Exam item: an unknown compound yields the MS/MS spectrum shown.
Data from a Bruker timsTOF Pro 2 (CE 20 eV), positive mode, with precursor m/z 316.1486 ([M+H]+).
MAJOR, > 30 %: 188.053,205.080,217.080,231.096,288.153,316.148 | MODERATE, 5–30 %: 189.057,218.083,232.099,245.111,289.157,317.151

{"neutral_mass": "315.1405", "precursor_ion": "C17H22N3OS+", "fragments": "288.153 C16H22N3S+, 231.096 C13H15N2S+, 217.080 C12H13N2S+, 205.080 C11H13N2S+, 188.053 C11H10NS+", "neutral_losses": "CO (carbon monoxide) to 288.153", "formula": "C17H21N3OS", "rdbe": "9", "groups": "lactam, tertiary amine, benzene ring, thiazole", "smiles": "Cc1ccc(-c2nc(CN3CCCNC(=O)C3C)cs2)cc1"}
